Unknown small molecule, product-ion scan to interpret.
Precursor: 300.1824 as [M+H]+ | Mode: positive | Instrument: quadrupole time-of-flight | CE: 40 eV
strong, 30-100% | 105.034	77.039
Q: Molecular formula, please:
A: C16H21N5O
Q: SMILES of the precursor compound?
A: CCC=CCCn1nnc(CN(C)C(=O)c2ccccc2)n1
